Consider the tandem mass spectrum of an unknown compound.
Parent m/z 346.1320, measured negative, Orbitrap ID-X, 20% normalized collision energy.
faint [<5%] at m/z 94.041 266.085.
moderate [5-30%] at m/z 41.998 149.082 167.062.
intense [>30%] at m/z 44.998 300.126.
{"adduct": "[M+HCOO]-", "formula": "C15H16FN5O", "groups": "urea; benzene ring; aryl fluoride", "smiles": "O=C(NCc1ccc(F)cc1)NC1CN(c2cnccn2)C1"}
